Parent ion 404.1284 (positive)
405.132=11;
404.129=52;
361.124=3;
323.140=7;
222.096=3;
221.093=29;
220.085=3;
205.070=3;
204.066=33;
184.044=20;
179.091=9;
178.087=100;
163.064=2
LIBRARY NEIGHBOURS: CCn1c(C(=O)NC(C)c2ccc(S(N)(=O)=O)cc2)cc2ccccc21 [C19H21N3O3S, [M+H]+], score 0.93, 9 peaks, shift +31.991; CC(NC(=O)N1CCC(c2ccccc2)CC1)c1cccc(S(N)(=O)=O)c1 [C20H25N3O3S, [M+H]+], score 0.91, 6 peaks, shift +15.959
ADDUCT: [M+H]+
NEUTRAL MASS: 403.1202
CANDIDATE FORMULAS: C16H22FN3O6S (-0.5 ppm), C14H20Cl2FN9 (+2.1 ppm), C19H21N3O5S (+2.3 ppm); 159 CHNOPSFCl formulas within 10 ppm
FORMULA: C19H21N3O5S
SMILES: COc1cc(OC)c2[nH]c(C(=O)NC(C)c3cccc(S(N)(=O)=O)c3)cc2c1
NAME: 5,7-dimethoxy-N-[1-(3-sulfamoylphenyl)ethyl]-1H-indole-2-carboxamide
INSTRUMENT: Bruker timsTOF Pro 2
COLLISION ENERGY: 20 eV
CCS: 202.6
